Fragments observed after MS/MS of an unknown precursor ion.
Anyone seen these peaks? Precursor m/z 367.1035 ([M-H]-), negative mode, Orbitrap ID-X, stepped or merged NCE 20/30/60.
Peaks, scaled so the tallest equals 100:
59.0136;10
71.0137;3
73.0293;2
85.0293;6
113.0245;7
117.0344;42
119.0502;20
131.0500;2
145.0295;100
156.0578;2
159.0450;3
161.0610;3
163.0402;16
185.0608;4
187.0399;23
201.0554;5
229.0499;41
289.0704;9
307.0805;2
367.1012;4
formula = C17H20O9
smiles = CC(=O)OC1C(O)C(CO)OC(O)C1OC(=O)C=Cc1ccc(O)cc1
